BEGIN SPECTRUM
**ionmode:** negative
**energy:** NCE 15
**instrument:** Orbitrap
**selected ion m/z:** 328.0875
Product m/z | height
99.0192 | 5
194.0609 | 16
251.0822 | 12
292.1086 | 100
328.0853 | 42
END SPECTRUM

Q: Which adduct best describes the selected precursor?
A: [M+Cl]-
Q: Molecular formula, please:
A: C14H16FN3O3
Q: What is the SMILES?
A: c1onc(C)c1NC(=O)NCC(C)(O)c1ccc(F)cc1
